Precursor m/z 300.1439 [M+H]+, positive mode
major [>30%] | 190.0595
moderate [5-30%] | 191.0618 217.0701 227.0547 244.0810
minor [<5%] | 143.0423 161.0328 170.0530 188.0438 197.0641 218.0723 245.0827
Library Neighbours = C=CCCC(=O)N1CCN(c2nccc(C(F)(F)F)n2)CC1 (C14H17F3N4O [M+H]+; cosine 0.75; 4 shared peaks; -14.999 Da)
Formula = C13H16F3N5
Fragments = 244.0810 C9H9F3N5+, 227.0547 C9H6F3N4+
Smiles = Cc1cc(C(F)(F)F)nc(Nc2cnn(C(C)(C)C)c2)n1
Instrument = Bruker timsTOF Pro 2
Collision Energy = 40 eV
Ccs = 168.9
